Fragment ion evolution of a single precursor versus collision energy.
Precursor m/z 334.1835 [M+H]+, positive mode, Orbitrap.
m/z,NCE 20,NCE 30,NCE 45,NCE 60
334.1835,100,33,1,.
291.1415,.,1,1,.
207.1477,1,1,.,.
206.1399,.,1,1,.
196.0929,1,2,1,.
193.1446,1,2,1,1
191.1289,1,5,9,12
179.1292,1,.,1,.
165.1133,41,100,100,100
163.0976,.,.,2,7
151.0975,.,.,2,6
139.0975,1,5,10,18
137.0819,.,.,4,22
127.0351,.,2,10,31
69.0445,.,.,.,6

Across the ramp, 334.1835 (C17H22F2N5+) is the base peak at the low end and 165.1133 (C8H13N4+) at the high end.
Question: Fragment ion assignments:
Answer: 191.1289 C10H15N4+, 165.1133 C8H13N4+, 139.0975 C6H11N4+, 137.0819 C6H9N4+, 127.0351 C7H5F2+
Question: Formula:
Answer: C17H21F2N5
Question: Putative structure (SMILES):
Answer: CCNc1ccnc(N2CCN(Cc3ccc(F)c(F)c3)CC2)n1
